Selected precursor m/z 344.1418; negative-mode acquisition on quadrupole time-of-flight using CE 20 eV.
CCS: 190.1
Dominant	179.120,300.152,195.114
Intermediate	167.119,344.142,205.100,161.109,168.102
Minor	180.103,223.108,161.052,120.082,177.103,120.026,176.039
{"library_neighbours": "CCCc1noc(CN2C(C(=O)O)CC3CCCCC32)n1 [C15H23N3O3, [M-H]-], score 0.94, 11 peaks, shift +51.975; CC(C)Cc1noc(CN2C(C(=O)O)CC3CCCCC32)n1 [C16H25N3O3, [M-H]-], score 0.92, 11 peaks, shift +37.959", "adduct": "[M-H]-", "candidate_formulas": "C18H20FN3O3 (+0.6 ppm), C12H22F3N3O5 (-6.0 ppm), C13H26F2NO5P (-7.5 ppm); 58 CHNOPSFCl formulas within 10 ppm", "formula": "C18H20FN3O3", "rdbe": "10", "smiles": "O=C(O)C1CC2CCCCC2N1Cc1nc(-c2ccc(F)cc2)no1", "name": "1-{[3-(4-fluorophenyl)-1,2,4-oxadiazol-5-yl]methyl}-octahydro-1H-indole-2-carboxylic acid"}
